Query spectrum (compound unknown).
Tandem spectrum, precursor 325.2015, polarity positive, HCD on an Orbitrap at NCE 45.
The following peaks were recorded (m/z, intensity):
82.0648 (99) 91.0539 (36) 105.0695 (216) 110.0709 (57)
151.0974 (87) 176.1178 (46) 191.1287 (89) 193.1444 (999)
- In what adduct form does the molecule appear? [M+H]+
- Composition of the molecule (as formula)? C19H24N4O
- Give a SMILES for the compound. O=C(CCc1ccccc1)N1CCC(c2nncn2C2CC2)CC1
